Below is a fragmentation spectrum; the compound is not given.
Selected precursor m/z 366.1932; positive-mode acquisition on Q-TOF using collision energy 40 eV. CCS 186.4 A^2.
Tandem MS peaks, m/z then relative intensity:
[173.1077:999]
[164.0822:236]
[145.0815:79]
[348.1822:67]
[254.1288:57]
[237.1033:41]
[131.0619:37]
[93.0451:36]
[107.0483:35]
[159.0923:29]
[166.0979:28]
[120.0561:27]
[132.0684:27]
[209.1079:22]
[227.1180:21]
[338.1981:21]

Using [M+H]+, the arithmetic 366.1932 - 1.0073 gives 365.1859 Da for M.
Exam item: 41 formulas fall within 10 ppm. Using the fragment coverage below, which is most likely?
C17H24FN5O3 -1.1 ppm, 85%
C20H23N5O2 +2.0 ppm, 93%
C18H28N3O3P -2.5 ppm, 84%
C15H24ClN9 +4.4 ppm, 84%
C17H27N5O2S -7.2 ppm, 82%
Formula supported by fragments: C20H23N5O2, +2.0 ppm, RDBE 12.
Which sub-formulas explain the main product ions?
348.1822 C20H22N5O+, loss of water (H2O)
173.1077 C11H13N2+, loss of C9H11N3O2
164.0822 C8H10N3O+, loss of C12H14N2O
131.0619 C8H7N2+, loss of C12H17N3O2
Fragment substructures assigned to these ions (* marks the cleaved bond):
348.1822 *CCN(CC*)c1nccc(C(=O)N2CCN(C3CC3)c3ccccc32)n1
173.1077 *N1CCN(C2CC2)c2ccccc21
164.0822 *c1ccnc(N2CCOCC2)n1
131.0619 *N1CCN(*)c2ccccc21
Conclusion: 1-cyclopropyl-4-[2-(morpholin-4-yl)pyrimidine-4-carbonyl]-1,2,3,4-tetrahydroquinoxaline, C20H23N5O2, O=C(c1ccnc(N2CCOCC2)n1)N1CCN(C2CC2)c2ccccc21.
